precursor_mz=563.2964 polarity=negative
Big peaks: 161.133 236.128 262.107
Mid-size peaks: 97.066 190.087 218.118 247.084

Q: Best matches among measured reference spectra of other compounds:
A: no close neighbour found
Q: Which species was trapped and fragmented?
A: [M+HCOO]-
Q: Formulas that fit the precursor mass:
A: C28H42N2O7 (-1.9 ppm), C23H44FN6O2PS (+2.7 ppm), C20H42F3N6O4P (+4.8 ppm); 91 CHNOPSFCl formulas within 5 ppm
Q: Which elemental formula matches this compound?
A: C28H42N2O7
Q: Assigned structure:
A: COC1CCC=C(C)C(=O)Nc2cc(O)cc(c2)CC(C)CC(OC)C(O)C(C)C=C(C)C1OC(N)=O
Q: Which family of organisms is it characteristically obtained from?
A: Streptomycetaceae
Q: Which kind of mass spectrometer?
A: Orbitrap ID-X
Q: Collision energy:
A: NCE 60
